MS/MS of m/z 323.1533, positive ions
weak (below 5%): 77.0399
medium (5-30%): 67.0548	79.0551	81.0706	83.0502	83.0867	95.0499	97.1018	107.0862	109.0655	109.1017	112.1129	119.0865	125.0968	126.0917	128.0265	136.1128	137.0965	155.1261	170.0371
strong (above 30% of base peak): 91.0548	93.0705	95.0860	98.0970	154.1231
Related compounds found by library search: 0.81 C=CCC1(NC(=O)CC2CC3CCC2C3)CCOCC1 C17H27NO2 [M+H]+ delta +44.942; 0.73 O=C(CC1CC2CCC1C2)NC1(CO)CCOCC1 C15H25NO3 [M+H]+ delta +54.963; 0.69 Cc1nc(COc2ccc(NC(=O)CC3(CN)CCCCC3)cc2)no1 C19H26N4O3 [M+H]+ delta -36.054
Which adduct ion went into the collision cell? [M+H]+
Formulas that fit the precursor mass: C10H23ClN8S (+1.7 ppm), C13H16F2N8 (-1.8 ppm), C17H23ClN2O2 (+3.8 ppm), C12H20F6N2O (-6.1 ppm), C13H21F3N4S (+6.6 ppm); 38 CHNOPSFCl formulas within 10 ppm
MolecularFormula: C17H23ClN2O2
Inferred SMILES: O=C(CCN1CCCCC1C1(O)CC1)Nc1ccccc1Cl
What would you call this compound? N-(2-chlorophenyl)-3-[2-(1-hydroxycyclopropyl)piperidin-1-yl]propanamide
Instrument: Bruker timsTOF Pro 2
Energy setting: 40 eV
